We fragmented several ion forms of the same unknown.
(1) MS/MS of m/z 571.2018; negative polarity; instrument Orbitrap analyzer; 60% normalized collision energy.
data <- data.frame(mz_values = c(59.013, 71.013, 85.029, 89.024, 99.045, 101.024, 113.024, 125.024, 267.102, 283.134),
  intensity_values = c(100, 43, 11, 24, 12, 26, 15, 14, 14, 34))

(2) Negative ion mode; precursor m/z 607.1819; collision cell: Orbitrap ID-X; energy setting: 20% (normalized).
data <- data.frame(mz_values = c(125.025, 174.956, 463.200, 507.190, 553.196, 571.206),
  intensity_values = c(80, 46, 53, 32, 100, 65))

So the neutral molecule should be 572.2091 from 571.2018 as [M-H]-; 572.2125 from 607.1819 as [M+Cl]-.
Chemical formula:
C26H36O14
Major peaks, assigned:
from the [M-H]- precursor, 283.134 C18H19O3-; 101.024 C4H5O3-; 89.024 C3H5O3-; 71.013 C3H3O2-; 59.013 C2H3O2-
What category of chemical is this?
Lipids and lipid-like molecules > Prenol lipids
Name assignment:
Eurycomanol 2-O-
Propose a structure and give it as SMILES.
C=C1C(O)C2(O)OCC34C(CC5C(C)=CC(OC6OC(CO)C(O)C(O)C6O)C(O)C5(C)C23)OC(=O)C(O)C14O
Reported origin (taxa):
Eurycoma longifolia
